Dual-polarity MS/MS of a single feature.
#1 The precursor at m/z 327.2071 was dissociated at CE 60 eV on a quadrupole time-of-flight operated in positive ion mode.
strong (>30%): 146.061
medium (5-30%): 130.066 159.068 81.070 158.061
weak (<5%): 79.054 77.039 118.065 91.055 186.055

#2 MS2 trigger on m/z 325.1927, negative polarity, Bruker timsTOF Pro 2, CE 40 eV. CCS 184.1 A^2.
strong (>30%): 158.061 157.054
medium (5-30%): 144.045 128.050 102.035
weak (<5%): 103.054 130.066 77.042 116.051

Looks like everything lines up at 326.1998 from 327.2071 as [M+H]+, 326.2000 from 325.1927 as [M-H]- neutral.
Question: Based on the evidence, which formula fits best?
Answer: C20H26N2O2
Question: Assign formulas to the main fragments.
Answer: from the [M-H]- precursor, 158.061 C10H8NO-, 157.054 C10H7NO-, 144.045 C9H6NO-, 130.066 C9H8N-, 128.050 C9H6N-
Question: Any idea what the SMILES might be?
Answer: O=C(Cn1ccc(=O)c2ccccc21)NCCCC1CCCCC1
